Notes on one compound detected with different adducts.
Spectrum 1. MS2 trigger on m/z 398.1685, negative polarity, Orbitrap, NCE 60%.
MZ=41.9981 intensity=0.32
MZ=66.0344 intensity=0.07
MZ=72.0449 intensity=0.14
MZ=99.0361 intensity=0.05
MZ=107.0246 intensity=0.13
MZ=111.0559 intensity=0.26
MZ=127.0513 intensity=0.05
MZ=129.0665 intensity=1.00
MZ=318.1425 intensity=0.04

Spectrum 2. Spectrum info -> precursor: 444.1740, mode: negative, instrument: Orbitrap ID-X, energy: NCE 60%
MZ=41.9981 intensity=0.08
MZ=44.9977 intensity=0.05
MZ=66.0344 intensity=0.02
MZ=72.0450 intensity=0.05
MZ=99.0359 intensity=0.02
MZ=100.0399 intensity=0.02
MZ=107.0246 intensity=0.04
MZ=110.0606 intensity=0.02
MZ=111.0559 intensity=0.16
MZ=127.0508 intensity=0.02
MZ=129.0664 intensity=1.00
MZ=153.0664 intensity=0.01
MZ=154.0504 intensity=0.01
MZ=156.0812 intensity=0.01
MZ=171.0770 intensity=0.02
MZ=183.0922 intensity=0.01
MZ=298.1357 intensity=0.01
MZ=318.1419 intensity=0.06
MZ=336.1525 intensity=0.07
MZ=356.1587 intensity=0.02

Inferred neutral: 399.1758 from 398.1685 as [M-H]-; 399.1758 from 444.1740 as [M+HCOO]-
1. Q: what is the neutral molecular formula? C19H24F3N3O3
2. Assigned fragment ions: from the [M+HCOO]- precursor, 336.1525 C17H20F2N3O2-; 318.1419 C17H18F2N3O-; 129.0664 C5H9N2O2-; 111.0559 C5H7N2O-; 41.9981 CNO-
3. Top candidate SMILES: CC(=O)N1CC(O)CC1C(=O)NC1CN(CC(F)(F)F)CC1c1ccccc1
